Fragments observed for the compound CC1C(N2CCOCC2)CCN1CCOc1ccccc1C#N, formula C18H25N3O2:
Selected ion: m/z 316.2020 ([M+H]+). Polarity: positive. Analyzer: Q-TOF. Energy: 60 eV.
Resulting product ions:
(68.049 | 306) [C4H6N+]|(70.065 | 24) [C4H8N+]|(77.038 | 43) [C6H5+]|(80.049 | 22) [C5H6N+]|(81.056 | 27) [C5H7N+]|(82.065 | 271) [C5H8N+]|(83.073 | 309) [C5H9N+]|(91.054 | 214) [C7H7+]|(96.081 | 999) [C6H10N+]|(100.076 | 48) [C5H10NO+]|(102.034 | 70) [C7H4N+]|(110.096 | 269) [C7H12N+]|(114.091 | 43) [C6H12NO+]|(116.050 | 30) [C8H6N+]|(117.057 | 28) [C8H7N+]|(118.064 | 50) [C8H8N+]|(119.050 | 54) [C8H7O+]|(120.045 | 214) [C7H6NO+]|(146.060 | 370) [C9H8NO+]|(175.088 | 32) [C10H11N2O+]
